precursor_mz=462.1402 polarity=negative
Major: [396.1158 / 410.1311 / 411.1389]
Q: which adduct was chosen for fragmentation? [M+Cl]-
What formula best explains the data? C23H23F2N3O3
Fragment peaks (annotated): 411.1389 C22H19F2N3O3-; 410.1311 C22H18F2N3O3-; 396.1158 C21H16F2N3O3-
Going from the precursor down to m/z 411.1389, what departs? CH4Cl
Structure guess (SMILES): O=C(c1cc(Nc2ccc(F)c(F)c2)c2cc(OC)c(OC)cc2n1)N1CCCCC1
Name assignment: N-(3,4-DIFLUOROPHENYL)-6,7-DIMETHOXY-2-(PIPERIDINE-1-CARBONYL)QUINOLIN-4-AMINE
Instrument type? Orbitrap ID-X
CE: NCE 60%
